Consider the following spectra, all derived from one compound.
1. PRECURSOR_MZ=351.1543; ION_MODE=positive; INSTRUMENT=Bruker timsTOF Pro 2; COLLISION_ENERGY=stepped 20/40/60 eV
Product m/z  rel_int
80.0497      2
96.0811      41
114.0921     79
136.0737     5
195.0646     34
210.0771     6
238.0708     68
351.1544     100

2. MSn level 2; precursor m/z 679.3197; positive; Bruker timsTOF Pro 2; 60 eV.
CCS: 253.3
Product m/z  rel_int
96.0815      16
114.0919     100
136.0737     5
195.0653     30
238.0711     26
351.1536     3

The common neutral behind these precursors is 328.1651 from 351.1543 as [M+Na]+; 328.1652 from 679.3197 as [2M+Na]+.
Elemental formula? C16H20N6O2
Annotate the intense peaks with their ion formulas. from the [M+Na]+ precursor, 238.0708 C10H9N5NaO+, 210.0771 C11H8N5+, 136.0737 C6H11NNaO+, 114.0921 C6H12NO+, 96.0811 C6H10N+
Structure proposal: Cc1cc(C)n2ncc(-c3noc(C4(C)CC(O)CN4C)n3)c2n1
